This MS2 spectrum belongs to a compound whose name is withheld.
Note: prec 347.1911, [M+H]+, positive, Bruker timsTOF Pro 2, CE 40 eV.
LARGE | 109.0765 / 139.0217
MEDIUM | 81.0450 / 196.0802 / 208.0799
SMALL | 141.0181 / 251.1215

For [M+H]+ the neutral molecule weighs 347.1911 - 1.0073 = 346.1838.
37 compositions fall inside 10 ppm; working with C18H26N4OS (+3.2 ppm; RDBE 8).
Explained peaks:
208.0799 C11H14NOS+, loss of C7H13N3
196.0802 C10H14NOS+, loss of C8H13N3
139.0217 C7H7OS+, loss of C11H20N4
109.0765 C6H9N2+, loss of C12H18N2OS
81.0450 C4H5N2+, loss of C14H22N2OS
Observed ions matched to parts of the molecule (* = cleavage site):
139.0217 *C(=O)c1sccc1CC
109.0765 *Cc1nccn1CC
Assigned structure CCc1ccsc1C(=O)N1CCCN(Cc2nccn2CC)CC1; molecular formula C18H26N4OS.
